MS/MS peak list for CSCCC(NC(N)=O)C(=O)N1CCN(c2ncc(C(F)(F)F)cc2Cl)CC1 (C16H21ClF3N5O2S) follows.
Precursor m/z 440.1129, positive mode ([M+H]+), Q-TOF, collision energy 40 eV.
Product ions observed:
m/e  INTENSITY
375.0829  10
349.1041  8
292.0456  3
266.0671  90
250.0357  8
249.0400  8
223.0249  100
158.0280  3
147.0589  14
130.0331  3
104.0530  74
99.0552  10
